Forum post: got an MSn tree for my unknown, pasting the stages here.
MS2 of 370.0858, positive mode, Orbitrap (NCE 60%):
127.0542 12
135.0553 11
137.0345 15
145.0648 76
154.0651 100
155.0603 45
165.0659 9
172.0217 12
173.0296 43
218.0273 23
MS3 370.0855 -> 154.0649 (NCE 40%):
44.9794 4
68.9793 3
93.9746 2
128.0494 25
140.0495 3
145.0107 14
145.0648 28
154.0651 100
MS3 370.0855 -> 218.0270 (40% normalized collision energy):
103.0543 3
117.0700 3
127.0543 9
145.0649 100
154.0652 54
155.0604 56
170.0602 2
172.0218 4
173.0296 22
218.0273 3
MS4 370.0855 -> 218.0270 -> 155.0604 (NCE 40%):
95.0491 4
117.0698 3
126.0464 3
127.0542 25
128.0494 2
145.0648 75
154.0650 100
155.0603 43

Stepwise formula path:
C18H16N3O4S+ -(C7H8N2O4S)-> C11H8N+
C18H16N3O4S+ -(C7H8N2O2)-> C11H8NO2S+
Q: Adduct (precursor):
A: [M+H]+
Q: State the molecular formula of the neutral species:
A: C18H15N3O4S
Q: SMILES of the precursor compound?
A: COc1ncccc1NC(=O)CN1c2cccc3cccc(c23)S1(=O)=O
